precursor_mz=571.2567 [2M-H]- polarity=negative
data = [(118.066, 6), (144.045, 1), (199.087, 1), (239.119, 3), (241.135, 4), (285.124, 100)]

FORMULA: C16H18N2O3
FRAGMENTS: 285.124 C16H17N2O3-, 241.135 C15H17N2O-, 118.066 C8H8N-
GROUPS: carboxylic acid, amide, pyridine, piperidine
SMILES: O=C(O)C1C2CCN(C(=O)c3cccnc3C3CC3)CC21
INSTRUMENT: Bruker timsTOF Pro 2
COLLISION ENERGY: stepped 20/40/60 eV
CCS: 241.1
